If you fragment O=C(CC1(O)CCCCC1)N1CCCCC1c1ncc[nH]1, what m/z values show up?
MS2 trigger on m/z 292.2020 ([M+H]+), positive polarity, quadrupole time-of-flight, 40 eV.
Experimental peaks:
152.119 19
135.092 37
123.081 15
95.086 29
84.081 100
83.061 7
81.071 12
69.045 32
